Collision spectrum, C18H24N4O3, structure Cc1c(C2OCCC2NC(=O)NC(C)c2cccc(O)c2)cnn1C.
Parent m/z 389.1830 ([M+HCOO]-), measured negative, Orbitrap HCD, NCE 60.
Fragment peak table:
MZ	Rel. Int.	ion
41.998	18	CNO-
44.998	42
93.034	14	C6H5O-
95.050	6	C6H7O-
119.050	73	C8H7O-
120.045	8	C7H6NO-
134.061	8	C8H8NO-
136.076	100	C8H10NO-
162.055	4	C9H8NO2-
